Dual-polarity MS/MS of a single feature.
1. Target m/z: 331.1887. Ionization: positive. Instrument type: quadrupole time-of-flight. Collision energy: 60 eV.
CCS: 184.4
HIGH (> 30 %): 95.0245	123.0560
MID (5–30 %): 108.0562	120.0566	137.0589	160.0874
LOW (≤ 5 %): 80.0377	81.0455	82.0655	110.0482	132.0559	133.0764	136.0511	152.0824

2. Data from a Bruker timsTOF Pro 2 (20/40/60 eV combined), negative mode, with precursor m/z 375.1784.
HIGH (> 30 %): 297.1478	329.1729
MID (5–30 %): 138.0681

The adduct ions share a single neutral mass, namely 330.1814 from 331.1887 as [M+H]+, 330.1802 from 375.1784 as [M+HCOO]-.
FORMULA	C16H22N6O2
FRAGMENTS	from the [M+HCOO]- precursor, 329.1729 C16H21N6O2-; 297.1478 C15H17N6O-; 138.0681 C6H8N3O-
SMILES	CCn1cc(C(=O)NCC2CC(OC)CN2c2ccncn2)cn1
